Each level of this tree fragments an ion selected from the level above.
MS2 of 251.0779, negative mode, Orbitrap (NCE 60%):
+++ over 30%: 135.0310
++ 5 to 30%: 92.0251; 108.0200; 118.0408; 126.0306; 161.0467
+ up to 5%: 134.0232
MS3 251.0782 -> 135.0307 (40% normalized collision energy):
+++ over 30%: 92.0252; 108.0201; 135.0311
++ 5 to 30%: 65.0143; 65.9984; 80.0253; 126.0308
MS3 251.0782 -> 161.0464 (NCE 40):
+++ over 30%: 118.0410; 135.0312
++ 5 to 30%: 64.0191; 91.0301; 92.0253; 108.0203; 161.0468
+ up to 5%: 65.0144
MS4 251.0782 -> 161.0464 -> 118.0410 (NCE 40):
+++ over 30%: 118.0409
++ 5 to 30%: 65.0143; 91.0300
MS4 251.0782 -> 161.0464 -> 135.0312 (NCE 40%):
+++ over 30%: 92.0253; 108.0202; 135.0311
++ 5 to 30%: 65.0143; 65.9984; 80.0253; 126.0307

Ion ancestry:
C10H11N4O4- -(C5H8O3)-> C5H3N4O-
C10H11N4O4- -(C3H6O3)-> C7H5N4O- -(CHNO)-> C6H4N3-
C10H11N4O4- -(C3H6O3)-> C7H5N4O- -(C2H2)-> C5H3N4O-
1. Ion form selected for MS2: [M-H]-
2. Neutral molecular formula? C10H12N4O4
3. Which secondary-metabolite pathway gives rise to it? Carbohydrates / Nucleosides
4. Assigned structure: O=c1nc[nH]c2c1ncn2C1CC(O)C(CO)O1
5. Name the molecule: 2'-Deoxyinosine
6. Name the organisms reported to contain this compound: Homo sapiens
